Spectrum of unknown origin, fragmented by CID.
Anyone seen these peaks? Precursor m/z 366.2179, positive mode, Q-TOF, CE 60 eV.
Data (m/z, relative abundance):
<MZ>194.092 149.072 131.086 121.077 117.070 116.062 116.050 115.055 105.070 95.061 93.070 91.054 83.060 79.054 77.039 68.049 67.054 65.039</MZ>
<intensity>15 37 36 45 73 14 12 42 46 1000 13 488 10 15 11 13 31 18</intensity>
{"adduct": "[M+H]+", "formula": "C22H27N3O2", "smiles": "Cn1cc(CC2CC(=O)N(CC3CCC(c4ccccc4)CC3)C2=O)cn1"}
